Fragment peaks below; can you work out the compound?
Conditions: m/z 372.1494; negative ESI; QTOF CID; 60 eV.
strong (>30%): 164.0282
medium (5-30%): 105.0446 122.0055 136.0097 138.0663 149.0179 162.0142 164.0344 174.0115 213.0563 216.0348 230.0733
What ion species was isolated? [M-H]-
Elemental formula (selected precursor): C18H22N5O2S-
Formula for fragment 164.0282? C7H6N3S-
What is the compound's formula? C18H23N5O2S
Give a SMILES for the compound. c1(C(Nc2ncnc3sc(C)cc23)C2CCOCC2)nc(C(C)C)no1
Exam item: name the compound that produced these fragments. 6-methyl-N-[(oxan-4-yl)[3-(propan-2-yl)-1,2,4-oxadiazol-5-yl]methyl]thieno[2,3-d]pyrimidin-4-amine
